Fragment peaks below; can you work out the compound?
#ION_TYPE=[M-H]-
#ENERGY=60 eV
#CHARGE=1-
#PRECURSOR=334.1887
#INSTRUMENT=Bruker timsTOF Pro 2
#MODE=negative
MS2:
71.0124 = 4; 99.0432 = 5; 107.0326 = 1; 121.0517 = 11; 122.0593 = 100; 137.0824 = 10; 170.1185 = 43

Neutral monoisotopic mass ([M-H]-): 334.1887 + 1.0073 = 335.1960 Da
A 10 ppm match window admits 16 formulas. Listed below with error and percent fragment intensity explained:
C16H25N5O3 +0.7 ppm, 100%
C14H30N3O4P -4.2 ppm, 100%
C14H24F3N5O +8.0 ppm, 100%
C16H30FNO3S +8.8 ppm, 100%
Coverage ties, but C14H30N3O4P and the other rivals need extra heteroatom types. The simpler C16H25N5O3 is right (+0.7 ppm; RDBE 7).
Consistent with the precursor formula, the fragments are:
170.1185 C9H16NO2-, loss of C7H8N4O
137.0824 C6H9N4-, loss of C10H15NO3
122.0593 C7H8NO-, loss of C9H16N4O2
121.0517 C5H5N4-, loss of C11H19NO3
99.0432 C5H7O2-, loss of C11H17N5O
71.0124 C3H3O2-, loss of C13H21N5O
Proposed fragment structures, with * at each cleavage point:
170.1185 *NC(C)C1CC(C(=O)O)C1(C)C
137.0824 *Nc1cnc(N(C)C)nc1
99.0432 *C(C(=O)O)C(*)(C)C
71.0124 *CC(*)C(=O)O
Compound: CC(NC(=O)Nc1cnc(N(C)C)nc1)C1CC(C(=O)O)C1(C)C; Formula: C16H25N5O3
